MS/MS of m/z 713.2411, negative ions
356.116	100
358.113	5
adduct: [2M-H]-
formula: C19H20ClN3O2
precursor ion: C38H39Cl2N6O4-
instrument: Bruker timsTOF Pro 2
collision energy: stepped 20/40/60 eV
ccs: 256.9
